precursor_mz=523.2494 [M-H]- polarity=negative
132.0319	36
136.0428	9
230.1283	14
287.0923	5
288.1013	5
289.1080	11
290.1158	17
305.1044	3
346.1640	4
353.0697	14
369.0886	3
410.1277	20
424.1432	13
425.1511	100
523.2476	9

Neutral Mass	524.2570
Formula	C27H36N6O3S
Fragments	410.1277 C20H20N5O3S-; 353.0697 C17H13N4O3S-
Rdbe	13
Groups	tertiary amine, aniline nitrogen, sulfonamide, benzene ring, pyrrolidine, pyrimidine
Smiles	Cc1cnc(Nc2ccc(OCCN3CCCC3)cc2)nc1Nc1cccc(S(=O)(=O)NC(C)(C)C)c1
Name	Fedratinib
Instrument	Orbitrap ID-X
Collision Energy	45% (normalized)
